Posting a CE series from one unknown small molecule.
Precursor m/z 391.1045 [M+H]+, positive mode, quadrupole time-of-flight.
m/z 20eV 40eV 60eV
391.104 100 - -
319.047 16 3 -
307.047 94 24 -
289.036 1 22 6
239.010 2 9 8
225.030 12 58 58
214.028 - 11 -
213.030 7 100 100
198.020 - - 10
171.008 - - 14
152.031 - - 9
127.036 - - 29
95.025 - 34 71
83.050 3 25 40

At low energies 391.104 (C18H17F2N4O2S+) dominates the spectrum; 213.030 (C9H7F2N2S+) does so at high energies.
formula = C18H16F2N4O2S
smiles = O=C(Nc1nc(-c2c(F)cccc2F)cs1)c1ccn(C2CCOCC2)n1
name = N-[4-(2,6-difluorophenyl)-1,3-thiazol-2-yl]-1-(oxan-4-yl)-1H-pyrazole-3-carboxamide
